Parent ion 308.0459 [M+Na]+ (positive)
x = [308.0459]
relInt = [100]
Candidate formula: C13H13ClFNO3. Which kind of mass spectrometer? Orbitrap ID-X. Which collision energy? stepped or merged NCE 20/30/60.
